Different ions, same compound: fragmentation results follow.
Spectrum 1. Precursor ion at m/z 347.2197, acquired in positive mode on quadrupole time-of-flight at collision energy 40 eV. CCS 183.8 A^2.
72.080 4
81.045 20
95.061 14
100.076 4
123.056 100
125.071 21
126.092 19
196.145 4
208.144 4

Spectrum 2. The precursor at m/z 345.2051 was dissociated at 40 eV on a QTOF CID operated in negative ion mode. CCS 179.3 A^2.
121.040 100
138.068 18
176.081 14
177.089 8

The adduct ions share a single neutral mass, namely 346.2124 from 347.2197 as [M+H]+; 346.2124 from 345.2051 as [M-H]-.
Q: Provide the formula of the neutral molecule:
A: C17H26N6O2
Q: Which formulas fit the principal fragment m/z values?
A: from the [M+H]+ precursor, 126.092 C7H12NO+; 125.071 C6H9N2O+; 123.056 C6H7N2O+; 95.061 C5H7N2+; 81.045 C4H5N2+
Q: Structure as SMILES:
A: C(CC(=O)NCC1OCCN(CC)C1c1ccnn1C)c1c[nH]cn1
